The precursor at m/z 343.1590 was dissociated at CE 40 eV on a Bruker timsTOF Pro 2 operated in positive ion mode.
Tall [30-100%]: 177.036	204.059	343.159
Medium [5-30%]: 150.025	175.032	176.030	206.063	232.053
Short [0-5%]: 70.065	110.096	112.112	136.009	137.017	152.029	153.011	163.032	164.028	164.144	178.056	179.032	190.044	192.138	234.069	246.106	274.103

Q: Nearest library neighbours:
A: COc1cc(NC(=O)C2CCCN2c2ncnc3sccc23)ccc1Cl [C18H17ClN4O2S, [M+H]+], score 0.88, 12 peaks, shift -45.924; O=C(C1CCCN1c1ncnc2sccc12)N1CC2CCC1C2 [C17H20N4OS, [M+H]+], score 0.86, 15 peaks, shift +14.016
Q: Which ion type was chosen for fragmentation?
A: [M+H]+
Q: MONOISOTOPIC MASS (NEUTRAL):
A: 342.1514
Q: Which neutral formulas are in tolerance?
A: C18H22N4OS (+0.9 ppm), C10H18F4N8O (-6.6 ppm), C13H28FN2O3PS (-7.3 ppm), C15H23ClF4N2 (+9.2 ppm); 55 CHNOPSFCl formulas within 10 ppm
Q: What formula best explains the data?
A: C18H22N4OS
Q: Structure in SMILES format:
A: N1(c2ncnc3sccc23)CCCC1C(=O)N1CC2CCCC2C1
